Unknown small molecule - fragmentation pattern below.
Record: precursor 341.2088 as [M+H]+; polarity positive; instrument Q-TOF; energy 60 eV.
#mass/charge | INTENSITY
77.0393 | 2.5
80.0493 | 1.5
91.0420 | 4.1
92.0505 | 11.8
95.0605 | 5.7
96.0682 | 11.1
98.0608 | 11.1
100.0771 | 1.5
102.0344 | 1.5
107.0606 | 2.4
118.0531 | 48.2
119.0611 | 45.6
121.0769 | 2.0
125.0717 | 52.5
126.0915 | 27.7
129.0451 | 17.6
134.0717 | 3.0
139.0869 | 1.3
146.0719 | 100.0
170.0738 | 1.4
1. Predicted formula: C18H24N6O
2. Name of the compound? N-{[(2S,3S)-4-ethyl-3-(1-methyl-1H-pyrazol-5-yl)morpholin-2-yl]methyl}-1H-1,3-benzodiazol-2-amine
3. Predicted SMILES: CCN1CCOC(CNc2nc3ccccc3[nH]2)C1c1ccnn1C
